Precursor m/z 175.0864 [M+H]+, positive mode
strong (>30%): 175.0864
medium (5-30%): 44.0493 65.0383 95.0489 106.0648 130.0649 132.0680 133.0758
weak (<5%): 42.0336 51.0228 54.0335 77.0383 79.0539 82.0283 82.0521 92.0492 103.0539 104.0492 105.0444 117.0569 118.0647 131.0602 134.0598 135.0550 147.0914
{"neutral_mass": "174.0793", "formula": "C10H10N2O", "fragments": "133.0758 C8H9N2+; 132.0680 C8H8N2+; 131.0602 C8H7N2+; 130.0649 C9H8N+; 106.0648 C7H8N+; 92.0492 C6H6N+; 44.0493 C2H6N+; 42.0336 C2H4N+", "rdbe": "7", "class": "Organoheterocyclic compounds > Azolines > Pyrazolines", "smiles": "CC1=NN(c2ccccc2)C(=O)C1", "name": "edaravone", "reported_from": "Homo sapiens", "instrument": "Orbitrap ID-X, MSn scans merged into one pseudo-MS2", "collision_energy": "merged NCE 20/40/45/60"}
